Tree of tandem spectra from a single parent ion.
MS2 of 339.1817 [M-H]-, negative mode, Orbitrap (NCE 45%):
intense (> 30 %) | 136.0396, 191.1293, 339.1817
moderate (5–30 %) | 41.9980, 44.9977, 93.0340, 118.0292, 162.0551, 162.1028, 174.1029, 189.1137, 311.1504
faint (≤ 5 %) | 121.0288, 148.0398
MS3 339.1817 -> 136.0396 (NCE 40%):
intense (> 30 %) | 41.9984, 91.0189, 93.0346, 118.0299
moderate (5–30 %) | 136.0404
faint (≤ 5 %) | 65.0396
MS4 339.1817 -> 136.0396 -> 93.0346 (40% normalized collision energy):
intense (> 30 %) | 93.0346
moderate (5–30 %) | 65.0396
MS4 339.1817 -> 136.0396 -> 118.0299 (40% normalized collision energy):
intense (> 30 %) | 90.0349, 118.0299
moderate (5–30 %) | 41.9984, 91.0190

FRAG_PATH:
C19H23N4O2- -(C12H17N3)-> C7H6NO2- -(CHNO)-> C6H5O-
C19H23N4O2- -(C12H17N3)-> C7H6NO2- -(H2O)-> C7H4NO-
formula	C19H24N4O2
smiles	CCOc1ccccc1C(=O)N1CCC(c2nc(C3CC3)n[nH]2)CC1
name	4-(5-CYCLOPROPYL-4H-1,2,4-TRIAZOL-3-YL)-1-(2-ETHOXYBENZOYL)PIPERIDINE
